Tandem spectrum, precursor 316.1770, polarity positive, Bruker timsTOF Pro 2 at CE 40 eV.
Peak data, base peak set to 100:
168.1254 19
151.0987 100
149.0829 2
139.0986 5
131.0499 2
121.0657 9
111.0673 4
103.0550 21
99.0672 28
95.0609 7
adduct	[M+H]+
formula	C16H21N5O2
smiles	Cn1nc(C2CCCN2C(=O)C(CO)c2ccccc2)nc1N
name	1-[2-(5-amino-1-methyl-1H-1,2,4-triazol-3-yl)pyrrolidin-1-yl]-3-hydroxy-2-phenylpropan-1-one
